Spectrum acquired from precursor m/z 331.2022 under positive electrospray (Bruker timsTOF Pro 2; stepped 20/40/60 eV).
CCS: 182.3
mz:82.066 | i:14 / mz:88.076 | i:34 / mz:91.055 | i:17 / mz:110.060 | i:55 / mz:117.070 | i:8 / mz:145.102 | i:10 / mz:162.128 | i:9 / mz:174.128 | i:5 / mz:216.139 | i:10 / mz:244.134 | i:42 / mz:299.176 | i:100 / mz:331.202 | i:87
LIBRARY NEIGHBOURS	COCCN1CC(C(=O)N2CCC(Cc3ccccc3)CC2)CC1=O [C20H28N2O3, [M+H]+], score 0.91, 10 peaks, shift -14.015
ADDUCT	[M+H]+
CANDIDATE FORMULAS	C16H27FN2O4 (-1.7 ppm), C19H26N2O3 (+1.8 ppm), C17H28F2N2S (+2.4 ppm), C17H31O4P (-3.2 ppm), C12H23FN8O2 (+6.4 ppm); 26 CHNOPSFCl formulas within 10 ppm
FORMULA	C19H26N2O3
FRAGMENTS	299.176 C18H23N2O2+; 244.134 C15H18NO2+; 216.139 C14H18NO+; 145.102 C11H13+; 110.060 C6H8NO+; 91.055 C7H7+; 88.076 C4H10NO+; 82.066 C5H8N+
NEUTRAL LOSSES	CH4O (methanol) to 299.176
SMILES	c1(CC2CCN(C(=O)C3CC(=O)N(CCOC)C3)C2)ccccc1
